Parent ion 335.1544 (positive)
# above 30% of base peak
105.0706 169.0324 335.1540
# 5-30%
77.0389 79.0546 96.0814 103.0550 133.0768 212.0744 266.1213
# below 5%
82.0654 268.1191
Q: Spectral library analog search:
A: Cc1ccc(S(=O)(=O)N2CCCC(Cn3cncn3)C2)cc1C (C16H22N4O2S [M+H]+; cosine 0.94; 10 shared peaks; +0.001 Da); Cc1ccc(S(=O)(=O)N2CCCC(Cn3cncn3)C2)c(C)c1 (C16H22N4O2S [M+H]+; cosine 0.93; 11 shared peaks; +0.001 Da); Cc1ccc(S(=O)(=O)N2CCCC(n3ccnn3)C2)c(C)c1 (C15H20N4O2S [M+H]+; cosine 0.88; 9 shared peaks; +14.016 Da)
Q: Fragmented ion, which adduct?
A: [M+H]+
Q: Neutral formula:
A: C16H22N4O2S
Q: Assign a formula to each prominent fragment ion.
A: 266.1213 C14H20NO2S+; 212.0744 C10H14NO2S+; 169.0324 C8H9O2S+; 105.0706 C8H9+; 103.0550 C8H7+; 96.0814 C6H10N+; 79.0546 C6H7+; 77.0389 C6H5+
Q: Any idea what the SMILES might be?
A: CCc1ccc(S(=O)(=O)N2CCCC(Cn3cncn3)C2)cc1
Q: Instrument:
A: Bruker timsTOF Pro 2
Q: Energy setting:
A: stepped 20/40/60 eV
Q: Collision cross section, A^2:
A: 178.8
